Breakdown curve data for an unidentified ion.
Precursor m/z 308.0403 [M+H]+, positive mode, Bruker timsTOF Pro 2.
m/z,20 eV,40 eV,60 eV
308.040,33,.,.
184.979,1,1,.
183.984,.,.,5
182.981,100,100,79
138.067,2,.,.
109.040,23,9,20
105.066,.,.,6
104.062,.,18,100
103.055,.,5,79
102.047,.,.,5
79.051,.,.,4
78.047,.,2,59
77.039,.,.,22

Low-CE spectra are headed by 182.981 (C8H8Br+); high-CE spectra are headed by 104.062 (C8H8+).
1. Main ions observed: 182.981 C8H8Br+, 109.040 C5H5N2O+, 104.062 C8H8+, 103.055 C8H7+, 77.039 C6H5+
2. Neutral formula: C13H14BrN3O
3. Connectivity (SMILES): Cc1ccc(Br)cc1CNC(=O)c1cnn(C)c1
